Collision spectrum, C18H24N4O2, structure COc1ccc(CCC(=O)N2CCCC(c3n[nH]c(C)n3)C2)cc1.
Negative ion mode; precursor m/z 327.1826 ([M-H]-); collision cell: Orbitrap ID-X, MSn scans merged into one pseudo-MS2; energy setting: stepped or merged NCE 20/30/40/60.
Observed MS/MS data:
95.049 8 C4H5N3-
96.057 42 C4H6N3-
108.057 14 C5H6N3-
163.099 4 C8H11N4-
165.114 100 C8H13N4-
327.182 8 C18H23N4O2-
